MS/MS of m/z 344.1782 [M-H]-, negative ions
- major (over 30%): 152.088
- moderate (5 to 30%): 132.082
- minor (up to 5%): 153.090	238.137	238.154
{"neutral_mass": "345.1853", "formula": "C19H24FN3O2", "fragments": "238.137 C12H17FN3O-, 152.088 C9H11FN-, 132.082 C9H10N-", "rdbe": "9", "groups": "phenol; tertiary amine; urea; benzene ring; aryl fluoride", "smiles": "CN(C)Cc1ccc(CNC(=O)N(C)Cc2ccc(O)cc2)cc1F", "instrument": "Bruker timsTOF Pro 2", "collision_energy": "40 eV", "ccs": "182.2"}
